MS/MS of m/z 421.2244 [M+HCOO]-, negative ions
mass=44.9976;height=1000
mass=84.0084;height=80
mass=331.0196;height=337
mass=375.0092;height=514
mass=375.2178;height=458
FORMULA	C23H28N4O
PRECURSOR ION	C24H29N4O3-
INSTRUMENT	Orbitrap ID-X
COLLISION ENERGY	20% (normalized)
